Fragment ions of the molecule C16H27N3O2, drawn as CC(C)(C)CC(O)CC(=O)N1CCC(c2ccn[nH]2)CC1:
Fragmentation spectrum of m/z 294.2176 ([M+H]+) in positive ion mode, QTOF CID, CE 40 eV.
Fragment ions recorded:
81.0453 5 C4H5N2+
83.0859 4 C6H11+
95.0608 6 C5H7N2+
97.1019 3 C7H13+
107.0611 3 C6H7N2+
109.0764 3 C6H9N2+
123.0919 3 C7H11N2+
135.0919 27 C8H11N2+
150.1029 29 C8H12N3+
152.1183 100 C8H14N3+
178.0982 8 C9H12N3O+
Ion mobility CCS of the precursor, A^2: 176.4
